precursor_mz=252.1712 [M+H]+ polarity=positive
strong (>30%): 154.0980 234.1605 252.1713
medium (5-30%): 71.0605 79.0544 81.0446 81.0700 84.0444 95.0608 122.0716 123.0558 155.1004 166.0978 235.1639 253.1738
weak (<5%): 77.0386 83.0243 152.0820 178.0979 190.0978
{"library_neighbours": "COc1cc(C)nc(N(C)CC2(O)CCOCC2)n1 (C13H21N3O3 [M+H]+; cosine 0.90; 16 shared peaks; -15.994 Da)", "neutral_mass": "251.1634", "formula": "C13H21N3O2", "neutral_losses": "H2O (water) to 234.1605", "smiles": "COc1cc(C)nc(N(C)C2CCCCC2O)n1", "instrument": "Bruker timsTOF Pro 2", "collision_energy": "20/40/60 eV combined", "ccs": "156.0"}
